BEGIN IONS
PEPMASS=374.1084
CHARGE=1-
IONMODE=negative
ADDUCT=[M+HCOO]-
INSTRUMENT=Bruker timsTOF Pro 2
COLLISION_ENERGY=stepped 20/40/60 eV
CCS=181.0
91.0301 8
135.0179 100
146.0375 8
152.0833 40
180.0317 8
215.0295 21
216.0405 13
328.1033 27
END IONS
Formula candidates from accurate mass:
C13H14F3N5O2 (+0.7 ppm), C13H22F3NOS2 (+2.1 ppm), C17H22Cl2FN (-3.5 ppm), C12H19ClF3N3O2 (-4.8 ppm), C11H16FN7O2S (+9.6 ppm); 54 CHNOPSFCl formulas within 10 ppm
Composition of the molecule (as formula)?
C13H14F3N5O2
Losses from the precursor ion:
CH2O2 (formic acid from the adduct) to 328.1033
What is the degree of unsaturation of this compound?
8
Tentative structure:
NC1CCN(C(=O)c2cc(Cn3ccc(C(F)(F)F)n3)on2)C1
